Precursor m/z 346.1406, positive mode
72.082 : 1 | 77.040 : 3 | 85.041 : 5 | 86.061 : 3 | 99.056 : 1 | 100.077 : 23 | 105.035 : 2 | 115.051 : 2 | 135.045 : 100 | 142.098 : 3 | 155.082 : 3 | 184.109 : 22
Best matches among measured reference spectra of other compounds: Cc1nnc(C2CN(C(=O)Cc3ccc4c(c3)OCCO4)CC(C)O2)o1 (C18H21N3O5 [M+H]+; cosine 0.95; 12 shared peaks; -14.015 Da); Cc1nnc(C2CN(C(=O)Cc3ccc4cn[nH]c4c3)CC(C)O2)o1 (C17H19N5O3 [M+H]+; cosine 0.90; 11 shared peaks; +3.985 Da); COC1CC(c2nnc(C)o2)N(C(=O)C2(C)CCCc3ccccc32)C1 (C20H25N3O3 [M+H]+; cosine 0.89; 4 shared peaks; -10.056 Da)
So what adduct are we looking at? [M+H]+
Neutral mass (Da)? 345.1325
Predicted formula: C17H19N3O5
Give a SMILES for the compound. Cc1nnc(C2CN(C(=O)Cc3ccc4c(c3)OCO4)CC(C)O2)o1
Which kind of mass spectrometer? Bruker timsTOF Pro 2
Collision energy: 40 eV
Collision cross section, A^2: 174.8
